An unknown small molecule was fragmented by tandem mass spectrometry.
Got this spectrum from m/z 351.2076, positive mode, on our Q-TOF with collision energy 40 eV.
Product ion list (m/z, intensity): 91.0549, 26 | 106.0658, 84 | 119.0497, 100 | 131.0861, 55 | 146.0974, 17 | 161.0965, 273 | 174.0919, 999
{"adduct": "[M+H]+", "formula": "C22H26N2O2", "smiles": "CC1(C)Cc2cccc(CNCc3ccc(N4CCCC4=O)cc3)c2O1"}
